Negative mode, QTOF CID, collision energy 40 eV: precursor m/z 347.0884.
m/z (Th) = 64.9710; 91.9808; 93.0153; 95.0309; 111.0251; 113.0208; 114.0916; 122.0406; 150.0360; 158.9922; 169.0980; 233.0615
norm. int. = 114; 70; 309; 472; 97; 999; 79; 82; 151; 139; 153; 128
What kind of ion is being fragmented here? [M-H]-. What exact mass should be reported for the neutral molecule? 348.0955. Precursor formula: C14H17F2N2O4S-. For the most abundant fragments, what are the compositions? 169.0980 C8H13N2O2-, 158.9922 C6H4FO2S-, 114.0916 C6H12NO-, 113.0208 C6H3F2-, 64.9710 HO2S-. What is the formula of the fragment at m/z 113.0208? C6H3F2-. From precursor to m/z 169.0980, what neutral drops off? C6H4F2O2S. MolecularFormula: C14H18F2N2O4S. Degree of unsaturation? 6. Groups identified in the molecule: amide, alcohol, sulfonamide, benzene ring, aryl fluoride. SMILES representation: C1(O)(CNC(=O)CNS(=O)(=O)c2c(F)cccc2F)CCCC1.
